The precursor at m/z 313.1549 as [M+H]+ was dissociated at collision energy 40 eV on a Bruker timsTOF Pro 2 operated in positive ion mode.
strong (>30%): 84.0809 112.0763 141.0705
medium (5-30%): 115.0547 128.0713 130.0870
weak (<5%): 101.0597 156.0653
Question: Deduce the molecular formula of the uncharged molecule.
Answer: C18H20N2O3
Question: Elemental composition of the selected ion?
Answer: C18H21N2O3+
Question: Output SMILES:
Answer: C1CCN(C(=O)NCc2ccc3ccccc3c2)CC1C(=O)O
